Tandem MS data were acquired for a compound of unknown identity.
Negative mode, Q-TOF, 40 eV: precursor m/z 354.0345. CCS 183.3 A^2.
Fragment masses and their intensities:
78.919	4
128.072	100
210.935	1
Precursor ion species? [M-H]-
Deduce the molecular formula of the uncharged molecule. C15H18BrNO4
In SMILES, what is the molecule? COc1ccc(Br)cc1CC(=O)N1CCCC(C(=O)O)C1
